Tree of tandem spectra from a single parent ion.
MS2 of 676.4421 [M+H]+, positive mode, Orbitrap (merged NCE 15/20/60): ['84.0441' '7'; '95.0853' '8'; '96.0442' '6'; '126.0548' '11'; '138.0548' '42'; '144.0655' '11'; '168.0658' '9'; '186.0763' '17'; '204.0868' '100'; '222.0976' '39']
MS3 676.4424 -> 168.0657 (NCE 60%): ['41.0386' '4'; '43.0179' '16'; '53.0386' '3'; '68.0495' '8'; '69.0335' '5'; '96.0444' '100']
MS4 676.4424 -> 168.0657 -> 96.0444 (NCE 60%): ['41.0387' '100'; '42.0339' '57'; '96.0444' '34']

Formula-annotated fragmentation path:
C38H62NO9+ -(C30H52O6)-> C8H10NO3+ -(C3H4O2)-> C5H6NO+
FORMULA	C38H61NO9
CLASS	Lipids and lipid-like molecules > Prenol lipids > Terpene glycosides
SMILES	C1C=C2C3CC(C)(C)CCC3(C(=O)O)C(O)CC2(C)C2(C)CCC3C(C)(C)C(OC4OC(CO)C(O)C(O)C4NC(C)=O)CCC3(C)C12
MAIN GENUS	Tetrapleura
